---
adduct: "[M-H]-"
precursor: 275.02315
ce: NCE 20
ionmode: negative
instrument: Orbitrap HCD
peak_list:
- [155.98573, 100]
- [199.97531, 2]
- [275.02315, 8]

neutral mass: 276.0302
formula: C13H9ClN2O3
name: 2-Chloro-5-nitro-N-phenylbenzamide
smiles: O=C(Nc1ccccc1)c1cc([N+](=O)[O-])ccc1Cl
